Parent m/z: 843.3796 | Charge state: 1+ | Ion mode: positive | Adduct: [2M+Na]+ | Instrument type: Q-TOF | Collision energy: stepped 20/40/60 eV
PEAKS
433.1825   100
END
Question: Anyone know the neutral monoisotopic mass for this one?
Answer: 410.1930
Question: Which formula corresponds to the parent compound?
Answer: C20H25F3N4O2
Question: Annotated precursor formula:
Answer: C40H50F6N8NaO4+
